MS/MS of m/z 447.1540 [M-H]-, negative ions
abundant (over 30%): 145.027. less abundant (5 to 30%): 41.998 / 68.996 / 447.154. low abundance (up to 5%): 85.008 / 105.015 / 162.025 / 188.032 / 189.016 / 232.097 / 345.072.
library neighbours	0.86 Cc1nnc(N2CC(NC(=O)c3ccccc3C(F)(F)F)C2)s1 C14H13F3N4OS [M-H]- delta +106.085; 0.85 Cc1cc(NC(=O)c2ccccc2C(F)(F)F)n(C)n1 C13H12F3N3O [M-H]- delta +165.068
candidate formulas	C16H32O12S (-0.4 ppm), C23H23F3N2O4 (+0.6 ppm), C15H26Cl2N10O2 (-1.0 ppm), C15H22F2N8O6 (-3.9 ppm), C16H34FN2O5PS2 (-4.0 ppm); 124 CHNOPSFCl formulas within 5 ppm
formula	C23H23F3N2O4
fragments	145.027 C7H4F3-, 68.996 CF3-, 41.998 CNO-
smiles	c1cccc(C(F)(F)F)c1C(=O)N1CCC(C)(C(=O)NCc2ccc3c(c2)OCO3)CC1
name	N-[(2H-1,3-BENZODIOXOL-5-YL)METHYL]-4-METHYL-1-[2-(TRIFLUOROMETHYL)BENZOYL]PIPERIDINE-4-CARBOXAMIDE
instrument	Orbitrap ID-X, MSn scans merged into one pseudo-MS2
collision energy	NCE 20/40/45/60 merged
